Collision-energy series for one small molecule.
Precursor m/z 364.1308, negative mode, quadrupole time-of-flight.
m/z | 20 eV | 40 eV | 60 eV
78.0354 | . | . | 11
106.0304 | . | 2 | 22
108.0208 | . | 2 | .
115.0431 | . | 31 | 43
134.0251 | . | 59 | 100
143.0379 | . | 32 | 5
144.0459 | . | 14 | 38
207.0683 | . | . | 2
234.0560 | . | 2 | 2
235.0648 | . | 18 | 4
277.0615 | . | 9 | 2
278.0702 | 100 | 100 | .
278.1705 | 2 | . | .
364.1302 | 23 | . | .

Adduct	[M-H]-
Fragments	144.0459 C9H6NO-; 143.0379 C9H5NO-; 134.0251 C7H4NO2-; 115.0431 C8H5N-; 106.0304 C6H4NO-; 78.0354 C5H4N-
Formula	C20H19N3O4
Smiles	CN(C)C(=O)COc1ccc(NC(=O)c2cc3ccccc3c(=O)[nH]2)cc1
